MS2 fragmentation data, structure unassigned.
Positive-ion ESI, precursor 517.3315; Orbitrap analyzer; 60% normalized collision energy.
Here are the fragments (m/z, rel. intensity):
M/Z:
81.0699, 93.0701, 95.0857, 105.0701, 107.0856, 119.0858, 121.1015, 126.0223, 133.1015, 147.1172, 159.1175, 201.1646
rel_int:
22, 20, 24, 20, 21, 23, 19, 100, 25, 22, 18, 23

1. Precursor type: [M+NH4]+
2. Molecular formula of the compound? C26H45NO6S
3. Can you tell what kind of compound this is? Steroids and steroid derivatives / Bile acids, alcohols and derivatives
4. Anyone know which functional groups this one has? amide; alcohol; sulfonic acid; steroid-type tetracycle
5. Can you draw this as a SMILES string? CC(CCC(=O)NCCS(=O)(=O)O)C1CCC2C3C(O)CC4CC(O)CCC4(C)C3CCC12C
6. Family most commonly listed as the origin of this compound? Hominidae
